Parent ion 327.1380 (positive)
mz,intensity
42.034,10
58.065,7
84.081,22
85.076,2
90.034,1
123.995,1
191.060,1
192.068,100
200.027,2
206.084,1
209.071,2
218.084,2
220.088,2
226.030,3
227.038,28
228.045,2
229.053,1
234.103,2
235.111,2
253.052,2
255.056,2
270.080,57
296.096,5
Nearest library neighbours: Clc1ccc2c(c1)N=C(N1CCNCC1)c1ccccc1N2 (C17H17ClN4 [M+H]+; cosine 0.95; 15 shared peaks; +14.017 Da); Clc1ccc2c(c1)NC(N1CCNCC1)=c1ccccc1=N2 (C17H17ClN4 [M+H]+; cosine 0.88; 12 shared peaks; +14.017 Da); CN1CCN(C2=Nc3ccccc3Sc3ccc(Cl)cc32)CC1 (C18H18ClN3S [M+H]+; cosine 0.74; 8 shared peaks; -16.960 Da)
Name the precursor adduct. [M+H]+
Neutral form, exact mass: 326.1298
Identify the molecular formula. C18H19ClN4
What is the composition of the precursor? C18H20ClN4+
Formula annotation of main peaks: 296.096 C17H15ClN3+; 270.080 C15H13ClN3+; 227.038 C13H8ClN2+; 226.030 C13H7ClN2+; 192.068 C13H8N2+; 84.081 C5H10N+; 58.065 C3H8N+; 42.034 C2H4N+
What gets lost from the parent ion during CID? CH5N (methylamine) to 296.096
So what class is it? Benzodiazepines / Dibenzodiazepines
What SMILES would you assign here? CN1CCN(C2=Nc3cc(Cl)ccc3Nc3ccccc32)CC1
Chemical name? clozapine
Which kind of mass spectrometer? Orbitrap ID-X
Collision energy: NCE 60%
